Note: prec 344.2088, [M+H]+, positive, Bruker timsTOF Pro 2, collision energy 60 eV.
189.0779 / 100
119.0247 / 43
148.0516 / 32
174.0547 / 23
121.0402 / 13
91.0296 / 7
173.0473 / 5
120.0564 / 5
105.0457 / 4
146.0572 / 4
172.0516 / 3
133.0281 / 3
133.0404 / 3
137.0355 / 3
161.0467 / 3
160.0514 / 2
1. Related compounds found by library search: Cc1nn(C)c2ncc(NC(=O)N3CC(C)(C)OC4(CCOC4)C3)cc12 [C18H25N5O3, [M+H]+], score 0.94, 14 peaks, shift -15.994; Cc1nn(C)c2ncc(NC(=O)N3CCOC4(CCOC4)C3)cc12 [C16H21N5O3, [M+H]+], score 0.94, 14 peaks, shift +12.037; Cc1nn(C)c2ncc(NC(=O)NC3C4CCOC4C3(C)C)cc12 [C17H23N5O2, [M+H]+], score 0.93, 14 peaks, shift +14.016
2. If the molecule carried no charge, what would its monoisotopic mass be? 343.2008
3. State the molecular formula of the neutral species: C18H25N5O2
4. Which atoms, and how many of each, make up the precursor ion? C18H26N5O2+
5. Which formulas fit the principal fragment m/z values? 189.0779 C9H9N4O+; 173.0473 C8H5N4O+; 121.0402 C6H5N2O+
6. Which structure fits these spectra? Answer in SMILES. Cc1nn(C)c2ncc(NC(=O)N3CCC(OC4CCC4)CC3)cc12
